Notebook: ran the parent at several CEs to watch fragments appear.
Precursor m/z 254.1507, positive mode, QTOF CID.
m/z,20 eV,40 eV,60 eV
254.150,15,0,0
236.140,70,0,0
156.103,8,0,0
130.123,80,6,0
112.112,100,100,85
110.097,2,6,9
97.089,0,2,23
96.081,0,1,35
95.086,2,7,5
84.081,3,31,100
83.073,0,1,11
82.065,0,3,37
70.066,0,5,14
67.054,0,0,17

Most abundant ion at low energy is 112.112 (C7H14N+); at high energy it is 84.081 (C5H10N+).
Ion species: [M+H]+. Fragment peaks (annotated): 236.140 C12H18N3O2+, 130.123 C7H16NO+, 112.112 C7H14N+, 97.089 C6H11N+, 96.081 C6H10N+, 84.081 C5H10N+, 83.073 C5H9N+, 82.065 C5H8N+. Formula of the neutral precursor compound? C12H19N3O3. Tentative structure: n1occ(NC(=O)N2CCCCC2C(C)O)c1C.
